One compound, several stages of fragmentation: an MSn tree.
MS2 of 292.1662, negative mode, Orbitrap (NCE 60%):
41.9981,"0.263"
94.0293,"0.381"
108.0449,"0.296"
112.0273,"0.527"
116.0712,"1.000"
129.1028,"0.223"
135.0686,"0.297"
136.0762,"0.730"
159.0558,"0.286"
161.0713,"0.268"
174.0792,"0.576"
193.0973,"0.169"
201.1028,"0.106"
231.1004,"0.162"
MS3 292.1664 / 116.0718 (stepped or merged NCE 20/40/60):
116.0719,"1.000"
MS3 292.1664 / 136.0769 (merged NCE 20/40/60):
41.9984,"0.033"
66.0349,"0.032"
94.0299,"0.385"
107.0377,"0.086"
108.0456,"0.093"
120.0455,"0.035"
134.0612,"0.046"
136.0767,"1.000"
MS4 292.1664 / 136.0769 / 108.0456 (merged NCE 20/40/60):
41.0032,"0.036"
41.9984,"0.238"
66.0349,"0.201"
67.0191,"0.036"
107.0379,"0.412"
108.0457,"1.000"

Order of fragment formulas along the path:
C15H22N3O3-, minus C7H12N2O2 gives C8H10NO-, minus C2H4 gives C6H6NO-
1. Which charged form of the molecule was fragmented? [M-H]-
2. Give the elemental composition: C15H23N3O3
3. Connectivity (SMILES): CNC(=O)C(NC(=O)c1ccc(C(C)C)[nH]c1=O)C(C)C
